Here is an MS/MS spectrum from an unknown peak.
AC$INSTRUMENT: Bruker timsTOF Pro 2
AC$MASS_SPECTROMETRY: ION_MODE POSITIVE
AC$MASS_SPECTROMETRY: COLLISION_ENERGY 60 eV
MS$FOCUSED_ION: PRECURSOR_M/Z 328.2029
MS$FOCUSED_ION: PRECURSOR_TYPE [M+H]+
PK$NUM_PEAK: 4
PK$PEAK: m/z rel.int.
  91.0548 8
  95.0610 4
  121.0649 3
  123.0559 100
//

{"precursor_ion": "C19H26N3O2+", "fragments": "123.0559 C6H7N2O+; 121.0649 C8H9O+; 95.0610 C5H7N2+; 91.0548 C7H7+", "formula": "C19H25N3O2", "groups": "amide; methoxy; benzene ring; piperidine; pyrazole", "smiles": "COc1ccccc1CC1CCN(C(=O)c2n[nH]c(C)c2C)CC1"}
